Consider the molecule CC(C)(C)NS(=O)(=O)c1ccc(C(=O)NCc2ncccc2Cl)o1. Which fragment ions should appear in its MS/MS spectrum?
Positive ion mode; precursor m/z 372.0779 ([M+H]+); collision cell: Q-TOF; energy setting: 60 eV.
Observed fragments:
63.986 / 3
72.985 / 4
90.034 / 40
91.042 / 13
99.000 / 18
110.024 / 6
111.008 / 26
126.011 / 100
164.026 / 7
173.986 / 24
189.022 / 2
CCS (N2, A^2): 191.7
